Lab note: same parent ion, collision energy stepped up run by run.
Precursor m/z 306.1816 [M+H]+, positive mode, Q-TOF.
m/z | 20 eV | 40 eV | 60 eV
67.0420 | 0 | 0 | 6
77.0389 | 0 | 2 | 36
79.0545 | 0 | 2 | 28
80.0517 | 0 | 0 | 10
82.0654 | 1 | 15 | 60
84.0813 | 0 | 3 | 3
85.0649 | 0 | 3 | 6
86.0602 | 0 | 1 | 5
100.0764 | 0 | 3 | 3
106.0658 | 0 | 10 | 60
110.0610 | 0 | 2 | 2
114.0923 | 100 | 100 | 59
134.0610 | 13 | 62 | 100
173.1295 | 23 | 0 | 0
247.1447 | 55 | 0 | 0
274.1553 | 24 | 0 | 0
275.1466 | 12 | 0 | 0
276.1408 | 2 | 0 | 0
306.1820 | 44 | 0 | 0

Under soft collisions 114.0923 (C6H12NO+) leads; under hard collisions 134.0610 (C8H8NO+) leads.
1. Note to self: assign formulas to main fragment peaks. 274.1553 C15H20N3O2+; 247.1447 C14H19N2O2+; 173.1295 C8H17N2O2+; 134.0610 C8H8NO+; 114.0923 C6H12NO+; 106.0658 C7H8N+; 82.0654 C5H8N+; 79.0545 C6H7+
2. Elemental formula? C16H23N3O3
3. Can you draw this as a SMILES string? CNC(=O)C1(COC)CCCN1C(=O)Cc1ccc(C)nc1
